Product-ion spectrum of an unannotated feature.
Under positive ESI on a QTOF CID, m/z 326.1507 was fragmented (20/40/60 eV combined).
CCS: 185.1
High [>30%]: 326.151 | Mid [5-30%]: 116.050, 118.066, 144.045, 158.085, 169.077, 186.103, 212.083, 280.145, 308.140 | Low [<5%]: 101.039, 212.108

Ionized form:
[M+H]+
Determine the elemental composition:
C18H19N3O3
Please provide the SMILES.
Cc1nccc(-c2cccc(NC(=O)C3CCC(C(=O)O)C3)c2)n1
